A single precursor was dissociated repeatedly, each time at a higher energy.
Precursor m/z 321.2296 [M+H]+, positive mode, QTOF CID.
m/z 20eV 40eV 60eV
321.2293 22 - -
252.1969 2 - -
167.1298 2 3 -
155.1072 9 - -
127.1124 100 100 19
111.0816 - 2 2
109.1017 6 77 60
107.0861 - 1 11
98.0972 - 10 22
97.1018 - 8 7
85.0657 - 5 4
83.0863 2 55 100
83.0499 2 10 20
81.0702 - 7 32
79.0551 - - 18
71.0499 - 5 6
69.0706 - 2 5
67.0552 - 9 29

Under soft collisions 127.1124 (C8H15O+) leads; under hard collisions 83.0863 (C6H11+) leads.
{"formula": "C17H28N4O2", "smiles": "CC(C)(C(=O)N1CCCC(Cn2cncn2)C1)C1CCOCC1", "name": "2-methyl-2-(oxan-4-yl)-1-{3-[(1H-1,2,4-triazol-1-yl)methyl]piperidin-1-yl}propan-1-one"}
